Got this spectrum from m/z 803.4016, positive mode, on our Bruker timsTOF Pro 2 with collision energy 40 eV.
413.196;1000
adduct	[2M+Na]+
formula	C23H26N4O2
